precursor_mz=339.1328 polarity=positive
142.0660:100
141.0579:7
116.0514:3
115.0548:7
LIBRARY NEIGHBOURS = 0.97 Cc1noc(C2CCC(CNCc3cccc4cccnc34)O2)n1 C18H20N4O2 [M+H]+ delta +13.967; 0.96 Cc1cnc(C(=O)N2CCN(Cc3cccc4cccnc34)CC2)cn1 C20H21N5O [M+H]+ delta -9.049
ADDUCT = [M+H]+
FORMULA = C17H17F3N2O2
PRECURSOR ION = C17H18F3N2O2+
SMILES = O=C(Cc1cccc2cccnc12)N1CCC(O)(C(F)(F)F)CC1
INSTRUMENT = Bruker timsTOF Pro 2
COLLISION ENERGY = 60 eV
CCS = 172.8
